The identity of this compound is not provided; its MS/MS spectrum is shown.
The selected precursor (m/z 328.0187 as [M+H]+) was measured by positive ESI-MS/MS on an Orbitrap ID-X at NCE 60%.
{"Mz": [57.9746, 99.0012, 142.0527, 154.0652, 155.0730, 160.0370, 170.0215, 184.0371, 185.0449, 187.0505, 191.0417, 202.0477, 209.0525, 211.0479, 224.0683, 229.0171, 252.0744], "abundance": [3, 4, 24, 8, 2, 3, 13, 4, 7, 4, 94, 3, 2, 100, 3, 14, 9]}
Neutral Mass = 327.0112
Formula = C13H8F3N3S2
Smiles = Cc1nnc(Sc2ccnc3cc(C(F)(F)F)ccc23)s1
